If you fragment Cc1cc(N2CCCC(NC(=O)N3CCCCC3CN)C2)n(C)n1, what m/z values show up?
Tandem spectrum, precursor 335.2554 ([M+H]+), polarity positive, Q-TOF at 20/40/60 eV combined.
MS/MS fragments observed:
115.124 [100] (C6H15N2+) / 98.097 [92] (C6H12N+) / 221.140 [74] (C11H17N4O+) / 178.135 [40] (C10H16N3+) / 335.255 [29] (C17H31N6O+) / 318.229 [17] (C17H28N5O+) / 124.087 [13] (C6H10N3+) / 195.161 [10] (C10H19N4+)
Ion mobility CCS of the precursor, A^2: 177.7
